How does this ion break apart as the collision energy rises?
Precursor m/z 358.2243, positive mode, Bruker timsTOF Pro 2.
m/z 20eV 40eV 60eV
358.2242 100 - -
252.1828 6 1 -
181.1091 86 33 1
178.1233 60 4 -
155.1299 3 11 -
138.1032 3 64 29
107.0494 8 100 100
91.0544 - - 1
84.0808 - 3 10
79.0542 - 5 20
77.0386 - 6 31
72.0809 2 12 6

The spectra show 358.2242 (C19H28N5O2+) as the strongest signal at low energy, with 107.0494 (C7H7O+) taking its place at high energy.
1. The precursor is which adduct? [M+H]+
2. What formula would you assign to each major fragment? 181.1091 C8H13N4O+, 178.1233 C11H16NO+, 155.1299 C7H15N4+, 138.1032 C7H12N3+, 107.0494 C7H7O+, 84.0808 C5H10N+, 79.0542 C6H7+, 77.0386 C6H5+
3. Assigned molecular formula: C19H27N5O2
4. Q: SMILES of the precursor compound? CC1(C)CN(C(=O)NCc2n[nH]c(C(C)(C)C)n2)Cc2ccccc2O1
5. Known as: N-[(5-tert-butyl-1H-1,2,4-triazol-3-yl)methyl]-2,2-dimethyl-2,3,4,5-tetrahydro-1,4-benzoxazepine-4-carboxamide
